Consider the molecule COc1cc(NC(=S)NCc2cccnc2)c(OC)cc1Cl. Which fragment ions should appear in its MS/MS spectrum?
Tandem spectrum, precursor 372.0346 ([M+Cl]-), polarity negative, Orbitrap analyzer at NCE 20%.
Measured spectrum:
major, above 30% of base peak: 149.0173,336.0580
moderate, 5-30%: 186.0322,235.9262
